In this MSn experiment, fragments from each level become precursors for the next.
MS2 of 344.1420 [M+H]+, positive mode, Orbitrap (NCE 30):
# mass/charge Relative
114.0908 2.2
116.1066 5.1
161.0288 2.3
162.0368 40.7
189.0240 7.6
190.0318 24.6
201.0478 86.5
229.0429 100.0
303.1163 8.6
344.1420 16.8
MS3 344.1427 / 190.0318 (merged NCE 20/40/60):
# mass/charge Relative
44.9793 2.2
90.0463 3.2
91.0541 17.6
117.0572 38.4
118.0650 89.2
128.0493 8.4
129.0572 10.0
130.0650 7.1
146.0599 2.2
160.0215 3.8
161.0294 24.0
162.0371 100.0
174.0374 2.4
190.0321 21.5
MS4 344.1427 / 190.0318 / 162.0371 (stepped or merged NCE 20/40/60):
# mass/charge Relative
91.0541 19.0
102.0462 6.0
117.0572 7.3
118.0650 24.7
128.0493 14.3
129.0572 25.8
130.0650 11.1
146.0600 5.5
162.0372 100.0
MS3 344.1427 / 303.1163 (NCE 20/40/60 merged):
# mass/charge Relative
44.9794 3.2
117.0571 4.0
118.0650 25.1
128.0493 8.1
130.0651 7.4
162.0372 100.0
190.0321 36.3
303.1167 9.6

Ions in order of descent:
C18H22N3O2S+, minus C8H14N2O gives C10H8NOS+, minus CO gives C9H8NS+
C18H22N3O2S+, minus C2H3N gives C16H19N2O2S+
1. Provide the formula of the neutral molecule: C18H21N3O2S
2. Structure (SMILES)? CC1CN(C(=O)Cn2cc(SCC#N)c3ccccc32)CC(C)O1
